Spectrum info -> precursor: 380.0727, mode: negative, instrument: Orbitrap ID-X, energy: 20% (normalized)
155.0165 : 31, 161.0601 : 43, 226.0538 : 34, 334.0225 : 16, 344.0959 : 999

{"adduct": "[M+Cl]-", "candidate_formulas": "C18H19NO4S (-0.5 ppm), C13H17ClF5N3 (+0.5 ppm), C12H20N5O3PS (+2.5 ppm), C18H17ClFN3O (-3.2 ppm); 38 CHNOPSFCl formulas within 5 ppm", "formula": "C18H19NO4S", "fragments": "344.0959 C18H18NO4S-, 226.0538 C10H12NO3S-, 161.0601 C10H9O2-", "neutral_losses": "ClH (hydrogen chloride) to 344.0959", "smiles": "Cc1cccc(S(=O)(=O)NCCC(O)c2cc3ccccc3o2)c1"}
